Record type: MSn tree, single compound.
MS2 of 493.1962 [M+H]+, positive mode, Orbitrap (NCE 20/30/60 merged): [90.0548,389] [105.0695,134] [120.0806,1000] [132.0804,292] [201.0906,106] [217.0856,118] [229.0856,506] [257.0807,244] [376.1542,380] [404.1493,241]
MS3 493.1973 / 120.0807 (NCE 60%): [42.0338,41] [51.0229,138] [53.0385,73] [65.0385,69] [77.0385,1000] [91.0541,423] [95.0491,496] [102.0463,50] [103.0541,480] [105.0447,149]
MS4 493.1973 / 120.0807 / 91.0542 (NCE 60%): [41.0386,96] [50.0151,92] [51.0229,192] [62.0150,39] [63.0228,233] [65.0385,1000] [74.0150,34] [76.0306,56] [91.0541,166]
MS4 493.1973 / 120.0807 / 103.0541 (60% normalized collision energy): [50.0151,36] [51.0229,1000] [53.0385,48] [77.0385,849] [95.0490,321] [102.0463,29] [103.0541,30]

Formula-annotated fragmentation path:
C27H29N2O7+, minus C19H19NO7 gives C8H10N+, minus CH3N gives C7H7+
C27H29N2O7+, minus C19H19NO7 gives C8H10N+, minus H3N gives C8H7+
1. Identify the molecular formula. C27H28N2O7
2. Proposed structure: Cc1cc(OCC(=O)NC(Cc2ccccc2)C(=O)NCCC(=O)O)c2c3c(c(=O)oc2c1)CCC3
3. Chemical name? EiM07-17368
